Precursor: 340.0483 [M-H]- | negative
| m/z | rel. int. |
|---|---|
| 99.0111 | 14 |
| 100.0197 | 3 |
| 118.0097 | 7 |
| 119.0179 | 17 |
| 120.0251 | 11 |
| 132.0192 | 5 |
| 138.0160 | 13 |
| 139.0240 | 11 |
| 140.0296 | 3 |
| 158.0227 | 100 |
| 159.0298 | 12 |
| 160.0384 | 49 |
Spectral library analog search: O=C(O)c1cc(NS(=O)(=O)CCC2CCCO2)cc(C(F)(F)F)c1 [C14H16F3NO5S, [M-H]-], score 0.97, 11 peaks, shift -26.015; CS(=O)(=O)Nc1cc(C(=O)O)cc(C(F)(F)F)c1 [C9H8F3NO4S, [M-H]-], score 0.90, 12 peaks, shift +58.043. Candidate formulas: C12H13Cl2N7O (-0.8 ppm), C10H8F5N5O3 (+2.5 ppm), C12H14F3NO5S (+3.2 ppm), C15H11N5O3S (-7.9 ppm), C12H12ClN5O5 (+8.4 ppm); 97 CHNOPSFCl formulas within 10 ppm. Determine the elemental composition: C12H14F3NO5S. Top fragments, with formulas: 160.0384 C7H5F3N-, 158.0227 C7H3F3N-, 119.0179 C4H7O2S-. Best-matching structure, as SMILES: COC(C)CS(=O)(=O)Nc1cc(C(=O)O)cc(C(F)(F)F)c1. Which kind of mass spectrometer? Bruker timsTOF Pro 2. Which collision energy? 60 eV. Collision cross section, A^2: 168.4.
